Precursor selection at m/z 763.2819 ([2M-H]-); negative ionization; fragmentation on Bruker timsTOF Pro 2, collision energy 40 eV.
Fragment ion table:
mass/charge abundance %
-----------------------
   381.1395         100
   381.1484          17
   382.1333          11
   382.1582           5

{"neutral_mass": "382.1463", "formula": "C20H22N4O2S"}
